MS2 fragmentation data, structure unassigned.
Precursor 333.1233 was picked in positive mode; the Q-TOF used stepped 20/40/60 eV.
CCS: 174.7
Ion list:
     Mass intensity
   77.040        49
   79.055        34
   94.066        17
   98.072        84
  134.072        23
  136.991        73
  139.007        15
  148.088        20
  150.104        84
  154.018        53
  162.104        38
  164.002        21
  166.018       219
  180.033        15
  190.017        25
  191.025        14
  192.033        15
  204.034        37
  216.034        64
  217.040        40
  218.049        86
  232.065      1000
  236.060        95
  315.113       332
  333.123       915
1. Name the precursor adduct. [M+H]+
2. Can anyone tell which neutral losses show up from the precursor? H2O (water) to 315.113
3. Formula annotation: C15H17ClN6O
4. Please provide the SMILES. Cn1cnnc1CC1(O)CCCN(c2ncc(C#N)cc2Cl)C1
